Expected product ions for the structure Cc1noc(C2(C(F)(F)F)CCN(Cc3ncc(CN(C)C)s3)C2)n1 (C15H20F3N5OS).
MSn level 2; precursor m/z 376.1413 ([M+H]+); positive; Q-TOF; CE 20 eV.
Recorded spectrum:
m/z,相対強度,帰属
85.0401,3,C3H5N2O+
155.0640,23,C7H11N2S+
227.0453,4,C10H9F2N2S+
246.0432,2,
247.0512,10,C10H10F3N2S+
273.0962,2,
290.0573,5,
331.0839,100,C13H14F3N4OS+
376.1415,59,C15H21F3N5OS+
